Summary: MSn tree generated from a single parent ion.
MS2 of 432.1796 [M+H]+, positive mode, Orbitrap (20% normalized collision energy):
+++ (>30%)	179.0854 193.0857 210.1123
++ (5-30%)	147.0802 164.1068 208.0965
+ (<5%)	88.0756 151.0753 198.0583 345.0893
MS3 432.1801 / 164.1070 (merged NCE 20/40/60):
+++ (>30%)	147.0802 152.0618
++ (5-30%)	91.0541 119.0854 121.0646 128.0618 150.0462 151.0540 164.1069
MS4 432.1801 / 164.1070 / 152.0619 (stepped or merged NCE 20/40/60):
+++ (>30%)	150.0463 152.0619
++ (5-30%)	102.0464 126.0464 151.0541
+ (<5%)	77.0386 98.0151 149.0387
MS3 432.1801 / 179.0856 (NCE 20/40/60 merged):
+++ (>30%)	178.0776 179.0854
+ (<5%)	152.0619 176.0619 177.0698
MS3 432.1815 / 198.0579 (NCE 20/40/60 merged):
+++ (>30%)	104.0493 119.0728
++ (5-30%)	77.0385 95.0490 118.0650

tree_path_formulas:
C26H26NO5+, minus C16H12O4 gives C10H14NO+
C26H26NO5+, minus C12H15NO5 gives C14H11+
Which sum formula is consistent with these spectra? C26H25NO5. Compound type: Organic acids and derivatives > Carboxylic acids and derivatives. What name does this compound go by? Fmoc-D-2,6-Dimethyltyrosine. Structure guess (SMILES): Cc1cc(O)cc(C)c1CC(NC(=O)OCC1c2ccccc2-c2ccccc21)C(=O)O.
